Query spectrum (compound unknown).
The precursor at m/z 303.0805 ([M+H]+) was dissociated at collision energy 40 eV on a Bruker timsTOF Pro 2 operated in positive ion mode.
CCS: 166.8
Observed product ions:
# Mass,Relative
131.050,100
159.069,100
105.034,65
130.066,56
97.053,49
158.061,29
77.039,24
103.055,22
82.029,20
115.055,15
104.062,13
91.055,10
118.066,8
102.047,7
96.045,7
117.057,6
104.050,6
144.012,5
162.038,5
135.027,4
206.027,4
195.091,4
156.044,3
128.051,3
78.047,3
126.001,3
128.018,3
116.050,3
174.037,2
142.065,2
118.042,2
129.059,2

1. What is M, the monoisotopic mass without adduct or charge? 302.0725
2. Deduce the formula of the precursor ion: C15H15N2O3S+
3. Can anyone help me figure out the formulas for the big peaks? 159.069 C10H9NO+, 130.066 C9H8N+, 97.053 C5H7NO+
4. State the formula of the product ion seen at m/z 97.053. C5H7NO+
5. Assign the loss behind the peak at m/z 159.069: C5H6NO2S
6. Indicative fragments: 77.039 = phenyl
7. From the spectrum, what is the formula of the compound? C15H14N2O3S
8. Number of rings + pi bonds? 10
9. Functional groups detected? benzene ring
10. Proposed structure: Cc1cc(CS(=O)Cc2cc(-c3ccccc3)on2)no1
